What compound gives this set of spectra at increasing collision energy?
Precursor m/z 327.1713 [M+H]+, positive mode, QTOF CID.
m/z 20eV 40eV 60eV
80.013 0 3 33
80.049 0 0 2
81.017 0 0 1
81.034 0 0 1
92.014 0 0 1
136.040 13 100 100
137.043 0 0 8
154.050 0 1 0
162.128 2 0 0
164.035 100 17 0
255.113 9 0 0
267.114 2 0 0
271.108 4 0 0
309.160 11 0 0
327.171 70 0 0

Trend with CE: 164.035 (C8H6NO3+) dominant early, 136.040 (C7H6NO2+) dominant late.
- Assign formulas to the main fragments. 309.160 C19H21N2O2+; 164.035 C8H6NO3+; 136.040 C7H6NO2+; 80.013 C4H2NO+
- What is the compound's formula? C19H22N2O3
- Canonical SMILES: O=C(c1ccc2c(n1)OCCO2)N(CC(C)C)c1ccc(C)cc1
